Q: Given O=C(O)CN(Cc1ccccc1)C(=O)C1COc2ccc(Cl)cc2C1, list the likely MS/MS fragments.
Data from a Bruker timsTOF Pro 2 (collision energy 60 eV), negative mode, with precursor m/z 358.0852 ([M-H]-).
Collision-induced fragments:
+++ [> 30 %]: 81.0225 / 91.0556 / 164.0715 / 167.0268 / 181.0423
++ [5–30 %]: 72.0092 / 116.0517 / 118.0663 / 126.9964 / 131.0375 / 140.0028 / 141.0117 / 143.0506 / 146.0601 / 165.0130 / 193.0070
Collision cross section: 182.9
